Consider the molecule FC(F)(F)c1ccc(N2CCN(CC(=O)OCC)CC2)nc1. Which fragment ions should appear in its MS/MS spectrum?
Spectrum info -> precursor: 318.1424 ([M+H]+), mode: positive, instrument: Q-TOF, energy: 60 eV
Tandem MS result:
strong (>30%): 146.0216 [C6H3F3N+] 189.0638 [C8H8F3N2+]
medium (5-30%): 126.0152 [C6H2F2N+] 142.0465 148.0371 [C6H5F3N+] 162.0528 163.0490 172.0368 [C8H5F3N+] 187.0482 [C8H6F3N2+] 199.0482 [C9H6F3N2+] 200.0558 [C9H7F3N2+] 215.0797 [C10H10F3N2+]
weak (<5%): 75.0046 119.0607 [C7H7N2+] 143.0433 149.0505 [C8H6FN2+] 173.0336 175.0477 [C7H6F3N2+]
CCS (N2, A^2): 174.3
